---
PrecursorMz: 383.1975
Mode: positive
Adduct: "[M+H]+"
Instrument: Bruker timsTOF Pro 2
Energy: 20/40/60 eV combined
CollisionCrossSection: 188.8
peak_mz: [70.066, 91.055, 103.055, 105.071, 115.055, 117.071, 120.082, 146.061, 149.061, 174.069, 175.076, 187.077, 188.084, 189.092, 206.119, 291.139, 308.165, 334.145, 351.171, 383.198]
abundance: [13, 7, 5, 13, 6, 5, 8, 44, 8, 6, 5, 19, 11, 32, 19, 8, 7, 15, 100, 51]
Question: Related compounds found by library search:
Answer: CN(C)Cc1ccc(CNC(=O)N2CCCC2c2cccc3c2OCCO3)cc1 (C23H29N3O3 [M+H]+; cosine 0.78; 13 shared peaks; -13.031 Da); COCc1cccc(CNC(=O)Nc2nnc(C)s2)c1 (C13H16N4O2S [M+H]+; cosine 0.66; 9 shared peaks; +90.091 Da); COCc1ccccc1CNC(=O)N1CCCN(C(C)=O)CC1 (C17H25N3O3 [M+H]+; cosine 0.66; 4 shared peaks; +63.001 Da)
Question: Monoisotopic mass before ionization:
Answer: 382.1893
Question: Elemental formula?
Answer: C22H26N2O4
Question: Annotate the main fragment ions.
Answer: 351.171 C21H23N2O3+, 334.145 C21H20NO3+, 206.119 C12H16NO2+, 189.092 C12H13O2+, 187.077 C12H11O2+, 146.061 C9H8NO+, 105.071 C8H9+, 70.066 C4H8N+
Question: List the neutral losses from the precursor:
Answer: CH4O (methanol) to 351.171
Question: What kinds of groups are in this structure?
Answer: methoxy; urea; benzene ring; pyrrolidine
Question: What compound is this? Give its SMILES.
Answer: COCc1cccc(CNC(=O)N2CCCC2c2cccc3c2OCCO3)c1
